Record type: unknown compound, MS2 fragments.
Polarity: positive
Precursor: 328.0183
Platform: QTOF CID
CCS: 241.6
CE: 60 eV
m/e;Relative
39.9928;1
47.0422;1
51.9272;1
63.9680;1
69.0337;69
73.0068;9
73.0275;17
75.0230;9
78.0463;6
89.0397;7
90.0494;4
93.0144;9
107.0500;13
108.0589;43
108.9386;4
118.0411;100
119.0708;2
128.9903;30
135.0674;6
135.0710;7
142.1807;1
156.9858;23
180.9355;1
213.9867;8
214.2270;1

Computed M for [M+H]+: 328.0183 - 1.0073 = 327.0110
The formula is C13H14BrNO4 (+1.2 ppm, RDBE 7).
Sub-formulas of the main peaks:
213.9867 C8H9BrNO+, loss of C5H6O3
118.0411 C8H6O+, loss of C5H9BrNO3
108.0589 C7H8O+, loss of C6H7BrNO3
107.0500 C7H7O+, loss of C6H8BrNO3
73.0275 C3H5O2+, loss of C10H10BrNO2
73.0068 C6H+, loss of C7H14BrNO4
69.0337 C4H5O+, loss of C9H10BrNO3
Note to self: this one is OC(=O)C(CNC(=O)C1CC1)Oc1ccc(Br)cc1, C13H14BrNO4.
